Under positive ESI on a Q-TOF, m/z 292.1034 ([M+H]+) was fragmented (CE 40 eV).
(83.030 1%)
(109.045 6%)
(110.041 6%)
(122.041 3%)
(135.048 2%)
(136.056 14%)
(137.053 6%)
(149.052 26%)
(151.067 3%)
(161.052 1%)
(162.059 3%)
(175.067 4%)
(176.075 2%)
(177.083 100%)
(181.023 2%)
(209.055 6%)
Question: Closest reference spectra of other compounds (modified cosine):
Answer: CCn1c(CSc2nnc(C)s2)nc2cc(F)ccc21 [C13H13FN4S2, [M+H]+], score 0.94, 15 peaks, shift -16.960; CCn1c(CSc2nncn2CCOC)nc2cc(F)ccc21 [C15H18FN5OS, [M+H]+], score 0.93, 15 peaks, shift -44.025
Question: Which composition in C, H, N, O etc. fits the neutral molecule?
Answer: C13H14FN5S
Question: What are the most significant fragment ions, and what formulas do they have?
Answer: 177.083 C10H10FN2+; 149.052 C8H6FN2+; 109.045 C7H6F+
Question: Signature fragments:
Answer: 109.045 = fluorobenzyl
Question: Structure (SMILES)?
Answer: CCn1c(CSc2nncn2C)nc2cc(F)ccc21
Question: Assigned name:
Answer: 1-ethyl-5-fluoro-2-{[(4-methyl-4H-1,2,4-triazol-3-yl)sulfanyl]methyl}-1H-1,3-benzodiazole
